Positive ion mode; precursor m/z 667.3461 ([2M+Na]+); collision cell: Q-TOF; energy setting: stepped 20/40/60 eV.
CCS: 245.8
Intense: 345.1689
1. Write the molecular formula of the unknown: C19H22N4O
2. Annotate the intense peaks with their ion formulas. 345.1689 C19H22N4NaO+
